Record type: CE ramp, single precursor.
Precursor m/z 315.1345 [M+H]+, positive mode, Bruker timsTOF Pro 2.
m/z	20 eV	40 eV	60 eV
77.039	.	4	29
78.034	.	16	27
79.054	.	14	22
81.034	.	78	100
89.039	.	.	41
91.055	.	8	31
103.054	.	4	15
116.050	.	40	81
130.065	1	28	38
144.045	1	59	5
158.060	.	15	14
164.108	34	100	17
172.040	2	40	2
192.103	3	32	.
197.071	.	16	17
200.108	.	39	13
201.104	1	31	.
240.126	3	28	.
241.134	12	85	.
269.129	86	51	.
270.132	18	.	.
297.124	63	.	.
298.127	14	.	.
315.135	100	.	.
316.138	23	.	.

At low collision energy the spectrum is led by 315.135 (C17H19N2O4+); at high energy, 81.034 (C5H5O+) takes over.
1. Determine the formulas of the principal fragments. 297.124 C17H17N2O3+, 269.129 C16H17N2O2+, 241.134 C15H17N2O+, 201.104 C12H13N2O+, 197.071 C12H9N2O+, 192.103 C11H14NO2+, 172.040 C10H6NO2+, 164.108 C10H14NO+
2. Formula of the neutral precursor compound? C17H18N2O4
3. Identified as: 5-[2-(furan-2-yl)azepane-1-carbonyl]pyridine-2-carboxylic acid
4. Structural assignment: C(=O)(c1ccc(C(=O)O)nc1)N1CCCCCC1c1ccco1
